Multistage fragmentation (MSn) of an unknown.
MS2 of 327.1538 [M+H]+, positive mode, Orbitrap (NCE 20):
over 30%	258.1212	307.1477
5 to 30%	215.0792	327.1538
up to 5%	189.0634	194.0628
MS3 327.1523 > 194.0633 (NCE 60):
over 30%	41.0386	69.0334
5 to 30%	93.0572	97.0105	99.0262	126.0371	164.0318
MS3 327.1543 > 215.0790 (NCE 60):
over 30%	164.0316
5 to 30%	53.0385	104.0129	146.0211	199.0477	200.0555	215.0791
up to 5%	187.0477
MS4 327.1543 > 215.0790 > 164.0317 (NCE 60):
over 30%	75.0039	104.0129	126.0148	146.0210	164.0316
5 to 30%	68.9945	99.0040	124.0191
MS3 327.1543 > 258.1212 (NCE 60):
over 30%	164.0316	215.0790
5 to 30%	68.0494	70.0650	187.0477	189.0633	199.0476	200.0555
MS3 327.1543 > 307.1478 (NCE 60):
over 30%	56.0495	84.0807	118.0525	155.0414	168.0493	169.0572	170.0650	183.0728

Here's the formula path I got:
C14H18F3N6+ -(C4H8N4)-> C10H10F3N2+ -(CH6FN)-> C9H4F2N+
C14H18F3N6+ -(C2H3N3)-> C12H15F3N3+
C14H18F3N6+ -(FH)-> C14H17F2N6+
MolecularFormula: C14H17F3N6. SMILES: FC(F)(F)c1ccc(N2CCN(CCn3ccnn3)CC2)nc1. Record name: 1-[2-(1H-1,2,3-triazol-1-yl)ethyl]-4-[5-(trifluoromethyl)pyridin-2-yl]piperazine.
